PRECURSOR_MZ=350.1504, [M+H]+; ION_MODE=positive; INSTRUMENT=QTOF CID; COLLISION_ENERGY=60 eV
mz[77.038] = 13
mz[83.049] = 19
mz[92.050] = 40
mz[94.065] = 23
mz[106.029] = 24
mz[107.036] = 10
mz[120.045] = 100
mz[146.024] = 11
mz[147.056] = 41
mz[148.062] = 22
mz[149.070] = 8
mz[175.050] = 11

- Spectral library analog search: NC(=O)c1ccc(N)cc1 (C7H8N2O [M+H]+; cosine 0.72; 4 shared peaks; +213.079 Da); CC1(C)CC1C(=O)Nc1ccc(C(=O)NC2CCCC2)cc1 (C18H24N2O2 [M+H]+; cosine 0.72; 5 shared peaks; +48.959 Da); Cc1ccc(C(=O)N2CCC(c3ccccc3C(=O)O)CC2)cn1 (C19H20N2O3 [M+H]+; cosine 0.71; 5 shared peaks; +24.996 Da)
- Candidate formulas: C12H21ClFN7O2 (+0.6 ppm), C20H19N3O3 (+1.4 ppm), C18H21F2N3S (+2.0 ppm), C17H23ClF3NO (+3.1 ppm), C14H27ClF3NOS (-6.5 ppm); 64 CHNOPSFCl formulas within 10 ppm
- What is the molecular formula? C20H19N3O3
- PRECURSOR_FORMULA: C20H20N3O3+
- Any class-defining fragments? 77.038 = phenyl
- Compound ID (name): N-(2-methyl-1,3-benzoxazol-5-yl)-4-(2-methylcyclopropaneamido)benzamide
- Which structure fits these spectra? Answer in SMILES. Cc1nc2cc(NC(=O)c3ccc(NC(=O)C4CC4C)cc3)ccc2o1
